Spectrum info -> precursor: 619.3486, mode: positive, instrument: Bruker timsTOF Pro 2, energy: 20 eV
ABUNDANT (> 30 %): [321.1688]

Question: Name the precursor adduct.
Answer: [2M+Na]+
Question: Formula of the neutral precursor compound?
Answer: C17H22N4O
Question: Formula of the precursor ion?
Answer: C34H44N8NaO2+
Question: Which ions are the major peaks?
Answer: 321.1688 C17H22N4NaO+
